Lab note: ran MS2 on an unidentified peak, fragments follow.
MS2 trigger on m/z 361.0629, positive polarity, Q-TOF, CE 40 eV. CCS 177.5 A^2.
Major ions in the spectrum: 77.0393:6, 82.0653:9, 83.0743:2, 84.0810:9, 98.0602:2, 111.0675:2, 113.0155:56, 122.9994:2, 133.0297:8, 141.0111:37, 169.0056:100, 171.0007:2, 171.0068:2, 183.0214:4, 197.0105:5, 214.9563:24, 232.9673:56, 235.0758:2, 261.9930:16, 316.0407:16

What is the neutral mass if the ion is [M+H]+? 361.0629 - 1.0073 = 360.0556 Da.
How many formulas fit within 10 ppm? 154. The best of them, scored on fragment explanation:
C14H13N6O2PS -0.6 ppm, 93%
C15H13ClN6OS -1.1 ppm, 93%
C12H16N4O5S2 -1.6 ppm, 94%
C14H17ClN2O5S +2.6 ppm, 99%
The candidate C14H17ClN2O5S wins on explained fragment intensity; error +2.6 ppm, RDBE 7.
So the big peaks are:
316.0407 C13H15ClNO4S+, loss of formamide (or NH3 + CO) (CH3NO)
261.9930 C9H9ClNO4S+, loss of C5H9NO
232.9673 C8H6ClO4S+, loss of C6H12N2O
214.9563 C8H4ClO3S+, loss of C6H14N2O2
169.0056 C8H6ClO2+, loss of C6H12N2O3S
133.0297 C8H5O2+, loss of C6H13ClN2O3S
113.0155 C6H6Cl+, loss of C8H12N2O5S
84.0810 C5H10N+, loss of C9H8ClNO5S; tetrahydropyridinium (piperidine type)
82.0653 C5H8N+, loss of C9H10ClNO5S
Fragment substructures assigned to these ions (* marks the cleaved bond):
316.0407 *C1CCN(S(=O)(=O)c2cc(Cl)cc(C(=O)O)c2C)CC1
232.9673 *S(=O)(=O)c1cc(Cl)cc(C(=O)O)c1C
214.9563 *C(=O)c1cc(Cl)cc(S(*)(=O)=O)c1C
169.0056 *c1cc(Cl)cc(C(=O)O)c1C
Verdict: 3-[(4-carbamoylpiperidin-1-yl)sulfonyl]-5-chloro-2-methylbenzoic acid, formula C14H17ClN2O5S, SMILES Cc1c(C(=O)O)cc(Cl)cc1S(=O)(=O)N1CCC(C(N)=O)CC1.
